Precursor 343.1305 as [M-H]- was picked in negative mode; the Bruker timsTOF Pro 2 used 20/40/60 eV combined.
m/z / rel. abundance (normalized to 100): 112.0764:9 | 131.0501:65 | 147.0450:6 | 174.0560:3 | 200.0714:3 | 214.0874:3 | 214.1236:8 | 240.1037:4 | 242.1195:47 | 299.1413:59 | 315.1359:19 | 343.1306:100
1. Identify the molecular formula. C18H20N2O5
2. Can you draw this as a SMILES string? CNC(=O)C1CCC(C(=O)O)N(C(=O)c2coc3c(C)cccc23)C1
